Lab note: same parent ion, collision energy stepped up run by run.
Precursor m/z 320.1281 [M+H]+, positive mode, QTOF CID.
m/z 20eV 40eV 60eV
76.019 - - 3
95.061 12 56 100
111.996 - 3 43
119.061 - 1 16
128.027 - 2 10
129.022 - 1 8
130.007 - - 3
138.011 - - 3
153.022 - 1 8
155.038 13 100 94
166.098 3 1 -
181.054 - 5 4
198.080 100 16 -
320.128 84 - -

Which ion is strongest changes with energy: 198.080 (C9H13ClN3+) at the low end, 95.061 (C5H7N2+) at the high end.
1. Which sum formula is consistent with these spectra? C15H18ClN5O
2. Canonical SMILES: Cn1cc(CC(=O)N2CCN(c3ccc(Cl)cn3)CC2)cn1
